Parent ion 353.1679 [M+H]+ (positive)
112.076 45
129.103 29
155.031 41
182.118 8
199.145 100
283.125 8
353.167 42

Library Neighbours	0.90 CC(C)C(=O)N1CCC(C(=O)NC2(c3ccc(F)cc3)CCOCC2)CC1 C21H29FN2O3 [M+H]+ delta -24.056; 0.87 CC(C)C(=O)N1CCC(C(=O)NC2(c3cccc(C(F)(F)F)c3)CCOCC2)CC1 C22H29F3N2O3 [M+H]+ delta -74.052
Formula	C18H22F2N2O3
Smiles	C(=O)(CCC)N1CCC(C(=O)NC2COc3cc(F)cc(F)c32)CC1
Instrument	Bruker timsTOF Pro 2
Collision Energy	20 eV
Ccs	182.7
